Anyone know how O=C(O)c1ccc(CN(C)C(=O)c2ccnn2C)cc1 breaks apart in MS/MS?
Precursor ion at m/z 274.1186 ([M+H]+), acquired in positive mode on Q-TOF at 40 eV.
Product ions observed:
77.039  0.07
79.055  0.02
81.045  0.03
82.053  0.04
89.039  0.03
91.055  0.05
95.061  0.04
105.034  0.03
107.050  1.00
109.040  0.23
117.058  0.03
118.065  0.05
135.045  0.95
138.066  0.05
146.061  0.30
Collision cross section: 166.4
